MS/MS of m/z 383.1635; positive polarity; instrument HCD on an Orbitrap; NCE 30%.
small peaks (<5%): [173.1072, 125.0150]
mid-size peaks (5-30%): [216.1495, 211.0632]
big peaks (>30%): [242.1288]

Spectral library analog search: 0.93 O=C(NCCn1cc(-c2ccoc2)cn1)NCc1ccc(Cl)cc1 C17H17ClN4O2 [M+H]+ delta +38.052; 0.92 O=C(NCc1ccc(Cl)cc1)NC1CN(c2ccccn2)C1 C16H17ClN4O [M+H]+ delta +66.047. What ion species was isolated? [M+H]+. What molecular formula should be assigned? C21H23ClN4O. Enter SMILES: Cc1nn(CCNC(=O)NCc2ccc(Cl)cc2)c(C)c1-c1ccccc1.
